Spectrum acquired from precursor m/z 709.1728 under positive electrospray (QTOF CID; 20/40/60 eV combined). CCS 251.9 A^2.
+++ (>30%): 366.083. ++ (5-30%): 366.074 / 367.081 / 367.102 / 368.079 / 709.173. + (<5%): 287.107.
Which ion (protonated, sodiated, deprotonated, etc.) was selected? [2M+Na]+. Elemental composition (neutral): C15H21NO4S2.
